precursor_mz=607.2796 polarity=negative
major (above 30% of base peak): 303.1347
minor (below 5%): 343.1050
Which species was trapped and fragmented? [2M-H]-. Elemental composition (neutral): C16H20N2O4. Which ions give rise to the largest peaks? 303.1347 C16H19N2O4-. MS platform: Bruker timsTOF Pro 2. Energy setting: 20 eV. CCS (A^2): 248.0.
